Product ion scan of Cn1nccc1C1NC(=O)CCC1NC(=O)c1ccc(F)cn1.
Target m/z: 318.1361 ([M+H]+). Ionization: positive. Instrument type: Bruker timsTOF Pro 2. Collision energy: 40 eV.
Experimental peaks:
96.0246/1.00  121.0526/0.12  124.0197/0.42  133.0767/0.11  136.0761/0.37  150.1032/0.21  162.0915/0.13  176.0817/0.12  190.0860/0.13  241.0893/0.17  255.1047/0.35  283.0993/0.21
Collision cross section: 174.9
